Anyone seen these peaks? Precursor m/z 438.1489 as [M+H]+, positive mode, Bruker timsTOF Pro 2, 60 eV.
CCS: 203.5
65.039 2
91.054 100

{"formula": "C23H23N3O4S", "smiles": "O=C(O)C1CCN(C(=O)CSc2nc3ccccc3c(=O)n2Cc2ccccc2)CC1"}
